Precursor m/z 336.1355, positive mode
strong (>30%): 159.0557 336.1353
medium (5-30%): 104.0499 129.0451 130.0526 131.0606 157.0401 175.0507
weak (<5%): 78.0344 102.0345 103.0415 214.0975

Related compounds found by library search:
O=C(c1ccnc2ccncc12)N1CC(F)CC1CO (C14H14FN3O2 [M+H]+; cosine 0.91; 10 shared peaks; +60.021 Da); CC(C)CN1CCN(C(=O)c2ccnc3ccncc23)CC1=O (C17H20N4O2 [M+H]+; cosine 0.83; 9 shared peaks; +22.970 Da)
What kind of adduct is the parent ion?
[M+H]+
What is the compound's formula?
C19H17N3O3
Note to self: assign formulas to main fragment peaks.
159.0557 C9H7N2O+, 131.0606 C8H7N2+, 129.0451 C8H5N2+
Assigned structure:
O=C(c1ccnc2ccncc12)N1CCOC(c2cccc(O)c2)C1
Instrument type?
Bruker timsTOF Pro 2
Collision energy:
stepped 20/40/60 eV
Collision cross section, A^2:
172.3
